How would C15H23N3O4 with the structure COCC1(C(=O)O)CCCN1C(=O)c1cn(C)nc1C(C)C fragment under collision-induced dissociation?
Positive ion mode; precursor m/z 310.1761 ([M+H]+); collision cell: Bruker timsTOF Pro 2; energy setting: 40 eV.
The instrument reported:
151.0873 100
123.0560 19
133.0767 14
123.0925 11
109.0401 8
82.0297 8
114.0919 7
82.0659 5
83.0614 4
95.0609 4
106.0655 3
92.0501 3
278.1506 3
124.0765 2
